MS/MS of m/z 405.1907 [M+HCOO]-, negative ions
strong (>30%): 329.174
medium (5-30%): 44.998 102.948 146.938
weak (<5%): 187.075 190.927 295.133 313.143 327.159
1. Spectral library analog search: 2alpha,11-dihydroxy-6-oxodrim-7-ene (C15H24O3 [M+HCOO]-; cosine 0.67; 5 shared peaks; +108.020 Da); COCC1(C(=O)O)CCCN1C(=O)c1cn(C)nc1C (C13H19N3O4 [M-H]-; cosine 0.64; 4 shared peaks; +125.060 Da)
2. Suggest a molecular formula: C21H28O5
3. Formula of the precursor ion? C22H29O7-
4. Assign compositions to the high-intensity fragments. 329.174 C20H25O4-; 313.143 C19H21O4-; 295.133 C19H19O3-; 187.075 C12H11O2-
5. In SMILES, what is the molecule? CC12C=CC(=O)C=C1CCC1C2C(O)CC2(C)C1CCC2(O)C(=O)CO
6. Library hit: prednisolone
7. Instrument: Orbitrap ID-X
8. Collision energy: NCE 30%
